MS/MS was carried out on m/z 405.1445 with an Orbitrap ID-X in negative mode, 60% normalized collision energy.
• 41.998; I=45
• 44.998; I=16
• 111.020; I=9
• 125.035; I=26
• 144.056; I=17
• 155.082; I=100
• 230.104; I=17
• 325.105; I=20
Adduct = [M+Cl]-
Formula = C18H22N6O3
Precursor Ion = C18H22ClN6O3-
Groups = amide, imide, urea, pyridine, imidazole
Smiles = CCC1(CC)NC(=O)N(CC(=O)NCc2ccnc(-n3ccnc3)c2)C1=O
